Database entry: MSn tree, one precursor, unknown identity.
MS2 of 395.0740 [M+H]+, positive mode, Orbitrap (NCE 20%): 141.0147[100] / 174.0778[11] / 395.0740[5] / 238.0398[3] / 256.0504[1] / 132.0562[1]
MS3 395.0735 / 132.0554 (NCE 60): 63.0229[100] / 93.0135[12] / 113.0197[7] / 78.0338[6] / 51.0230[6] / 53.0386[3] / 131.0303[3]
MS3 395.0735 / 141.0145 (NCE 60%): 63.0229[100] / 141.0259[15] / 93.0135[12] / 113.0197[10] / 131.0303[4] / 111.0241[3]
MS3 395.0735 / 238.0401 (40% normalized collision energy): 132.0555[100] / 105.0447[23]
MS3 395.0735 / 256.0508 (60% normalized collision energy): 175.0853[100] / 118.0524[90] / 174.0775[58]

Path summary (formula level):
C15H13F2N6O3S+, minus C8H10N6O2S gives C7H3F2O+
{"formula": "C15H12F2N6O3S", "class": "Benzenoids > Benzene and substituted derivatives > Benzenesulfonamides", "smiles": "Nc1nc(Nc2ccc(S(N)(=O)=O)cc2)nn1C(=O)c1c(F)cccc1F"}
